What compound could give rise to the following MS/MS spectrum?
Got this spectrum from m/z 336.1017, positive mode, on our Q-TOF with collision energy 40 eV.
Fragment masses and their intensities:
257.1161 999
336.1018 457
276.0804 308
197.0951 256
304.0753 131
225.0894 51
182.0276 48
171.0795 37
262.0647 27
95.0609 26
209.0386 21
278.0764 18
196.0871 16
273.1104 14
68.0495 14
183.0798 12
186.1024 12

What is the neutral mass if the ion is [M+H]+? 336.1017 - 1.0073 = 335.0944 Da.
75 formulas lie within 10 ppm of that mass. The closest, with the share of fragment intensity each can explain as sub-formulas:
C14H15FN5O2P -0.9 ppm, 75%
C15H17N3O4S +1.3 ppm, 98%
C12H21ClF3NO2S +3.2 ppm, 75%
C11H21F3NO3PS +3.7 ppm, 78%
C10H18ClN7O2S +3.9 ppm, 81%
The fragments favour C15H17N3O4S (+1.3 ppm; RDBE 9).
Candidate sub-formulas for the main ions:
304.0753 C14H14N3O3S+, loss of methanol (CH4O)
276.0804 C13H14N3O2S+, loss of C2H4O2
257.1161 C14H15N3O2+, loss of CH3O2S
Bond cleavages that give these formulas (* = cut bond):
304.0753 *C(=O)C1CCc2nnc(-c3ccc(S(C)(=O)=O)cc3)n2C1
276.0804 *C1CCc2nnc(-c3ccc(S(C)(=O)=O)cc3)n2C1
257.1161 *c1ccc(-c2nnc3n2CC(C(=O)OC)CC3)cc1
The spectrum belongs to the C15H17N3O4S compound COC(=O)C1CCc2nnc(-c3ccc(S(C)(=O)=O)cc3)n2C1.
